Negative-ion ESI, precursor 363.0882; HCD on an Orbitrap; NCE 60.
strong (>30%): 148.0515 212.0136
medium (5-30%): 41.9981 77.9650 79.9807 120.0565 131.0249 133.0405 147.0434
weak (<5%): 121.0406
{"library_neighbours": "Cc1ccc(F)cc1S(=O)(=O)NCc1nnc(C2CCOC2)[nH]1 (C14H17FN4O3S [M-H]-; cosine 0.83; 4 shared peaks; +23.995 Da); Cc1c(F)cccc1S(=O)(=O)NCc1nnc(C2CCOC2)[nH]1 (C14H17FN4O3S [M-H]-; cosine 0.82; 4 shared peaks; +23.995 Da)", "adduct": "[M-H]-", "neutral_mass": "364.0954", "candidate_formulas": "C14H16N6O4S (+0.3 ppm), C14H13F5N4O2 (-1.1 ppm), C12H18FN4O6P (+1.9 ppm); 68 CHNOPSFCl formulas within 5 ppm", "formula": "C14H16N6O4S", "rdbe": "10", "smiles": "O=c1[nH]c2ccc(S(=O)(=O)NCc3nc(C4CCCO4)n[nH]3)cc2[nH]1"}
